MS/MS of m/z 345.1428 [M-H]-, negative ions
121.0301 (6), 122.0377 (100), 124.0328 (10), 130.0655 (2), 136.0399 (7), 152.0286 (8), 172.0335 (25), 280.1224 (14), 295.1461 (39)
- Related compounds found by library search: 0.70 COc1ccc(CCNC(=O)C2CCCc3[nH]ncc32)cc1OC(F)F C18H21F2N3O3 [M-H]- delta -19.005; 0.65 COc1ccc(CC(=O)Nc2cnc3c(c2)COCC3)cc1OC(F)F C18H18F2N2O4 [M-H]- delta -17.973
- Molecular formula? C19H20F2N2O2
- If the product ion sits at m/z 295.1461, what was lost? CF2
- Detected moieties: methoxy, secondary amine, benzene ring, indole
- SMILES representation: c1[nH]c2ccccc2c1CCNCc1ccc(OC(F)F)c(OC)c1
- Instrument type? Bruker timsTOF Pro 2
- CE: 40 eV
- CCS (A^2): 175.5
